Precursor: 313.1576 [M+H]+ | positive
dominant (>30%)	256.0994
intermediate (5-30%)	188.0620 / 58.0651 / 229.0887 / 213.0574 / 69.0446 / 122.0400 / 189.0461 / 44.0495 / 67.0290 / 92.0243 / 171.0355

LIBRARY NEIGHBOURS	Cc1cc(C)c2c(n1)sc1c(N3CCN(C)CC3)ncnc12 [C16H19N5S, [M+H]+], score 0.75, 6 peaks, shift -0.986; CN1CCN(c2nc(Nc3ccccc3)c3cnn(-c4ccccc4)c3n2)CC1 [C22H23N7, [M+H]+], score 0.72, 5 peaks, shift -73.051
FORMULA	C16H17FN6
FRAGMENTS	256.0994 C13H11FN5+; 188.0620 C10H7FN3+; 58.0651 C3H8N+
SMILES	CN1CCN(c2nc(N)c(C#N)c(-c3ccc(F)cc3)n2)CC1
INSTRUMENT	Orbitrap ID-X
COLLISION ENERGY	60% (normalized)
